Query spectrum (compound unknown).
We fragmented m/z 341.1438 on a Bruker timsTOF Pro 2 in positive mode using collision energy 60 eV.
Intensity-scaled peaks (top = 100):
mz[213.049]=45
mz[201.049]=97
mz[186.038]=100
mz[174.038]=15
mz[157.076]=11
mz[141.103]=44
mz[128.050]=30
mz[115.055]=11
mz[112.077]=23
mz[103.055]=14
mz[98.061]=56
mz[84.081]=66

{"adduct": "[M+H]+", "fragments": "213.049 C12H9N2S+, 201.049 C11H9N2S+, 141.103 C7H13N2O+, 98.061 C5H8NO+, 84.081 C5H10N+", "diagnostic_ions": "84.081 = tetrahydropyridinium (piperidine type)", "formula": "C18H20N4OS", "smiles": "C1CCC(C(N)=O)CN1Cc1c(-c2ccccc2)nc2sccn12", "name": "1-({6-phenylimidazo[2,1-b][1,3]thiazol-5-yl}methyl)piperidine-3-carboxamide"}
